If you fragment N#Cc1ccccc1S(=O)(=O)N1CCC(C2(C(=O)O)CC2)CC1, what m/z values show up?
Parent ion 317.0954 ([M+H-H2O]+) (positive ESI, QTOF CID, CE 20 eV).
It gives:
M/Z: 95.073, 108.081, 109.065, 122.097, 123.105, 150.092, 151.100, 166.087, 167.094, 246.058, 272.074, 317.096
RA: 6, 8, 25, 12, 45, 70, 100, 18, 12, 7, 8, 29
label: C6H9N+, C7H10N+, C7H9O+, C8H12N+, C8H13N+, C9H12NO+, C9H13NO+, C9H12NO2+, C9H13NO2+, C13H12NO2S+, C15H14NO2S+, C16H17N2O3S+
